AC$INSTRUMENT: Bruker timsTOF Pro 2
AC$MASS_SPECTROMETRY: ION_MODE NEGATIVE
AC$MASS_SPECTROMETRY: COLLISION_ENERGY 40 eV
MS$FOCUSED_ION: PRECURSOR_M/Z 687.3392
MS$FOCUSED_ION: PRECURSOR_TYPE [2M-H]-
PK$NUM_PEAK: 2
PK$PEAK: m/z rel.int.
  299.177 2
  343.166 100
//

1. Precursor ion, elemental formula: C38H47N4O8-
2. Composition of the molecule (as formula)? C19H24N2O4
3. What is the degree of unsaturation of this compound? 9
4. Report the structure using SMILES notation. c1cc(N2CCCC2=O)ccc1C(=O)N1CCCC(CCC(=O)O)C1
5. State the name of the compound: 3-{1-[4-(2-oxopyrrolidin-1-yl)benzoyl]piperidin-3-yl}propanoic acid
